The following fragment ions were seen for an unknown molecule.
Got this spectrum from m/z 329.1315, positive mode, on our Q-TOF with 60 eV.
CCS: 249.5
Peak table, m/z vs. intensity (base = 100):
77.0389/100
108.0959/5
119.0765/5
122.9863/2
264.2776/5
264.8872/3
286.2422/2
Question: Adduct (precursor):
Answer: [M+H]+
Question: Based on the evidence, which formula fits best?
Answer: C18H20N2O2S
Question: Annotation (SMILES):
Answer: CCNC(=O)c1c(NC(=O)c2ccccc2)sc2c1CCCC2
